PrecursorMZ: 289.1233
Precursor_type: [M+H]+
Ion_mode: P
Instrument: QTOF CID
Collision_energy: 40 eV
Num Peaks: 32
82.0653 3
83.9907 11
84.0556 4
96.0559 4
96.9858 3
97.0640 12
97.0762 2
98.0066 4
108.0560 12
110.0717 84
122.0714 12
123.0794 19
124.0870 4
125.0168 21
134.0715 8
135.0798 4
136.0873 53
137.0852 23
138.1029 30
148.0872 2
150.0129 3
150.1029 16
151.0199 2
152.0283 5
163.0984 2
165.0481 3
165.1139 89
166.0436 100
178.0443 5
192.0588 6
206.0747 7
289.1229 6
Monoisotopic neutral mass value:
288.1157
State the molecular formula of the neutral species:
C13H16N6S
Looking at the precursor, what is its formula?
C13H17N6S+
Assign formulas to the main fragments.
166.0436 C7H8N3S+; 165.1139 C8H13N4+; 110.0717 C5H8N3+
DBE:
9
Groups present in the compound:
nitrile, piperidine
Candidate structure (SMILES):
Cc1nsc(N2CCCC(c3nncn3C)C2)c1C#N
